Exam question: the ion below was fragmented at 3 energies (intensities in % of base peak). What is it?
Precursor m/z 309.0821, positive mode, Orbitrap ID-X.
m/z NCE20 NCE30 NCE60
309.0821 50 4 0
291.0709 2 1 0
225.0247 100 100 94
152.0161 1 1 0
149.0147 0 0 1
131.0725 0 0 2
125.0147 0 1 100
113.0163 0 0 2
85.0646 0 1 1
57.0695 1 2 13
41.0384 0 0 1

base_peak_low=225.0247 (C10H10ClN2S+); base_peak_high=125.0147 (C7H6Cl+)
PRECURSOR_TYPE: [M+H]+. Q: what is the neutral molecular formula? C15H17ClN2OS. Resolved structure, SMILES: CCCCC(=O)Nc1ncc(Cc2ccccc2Cl)s1.
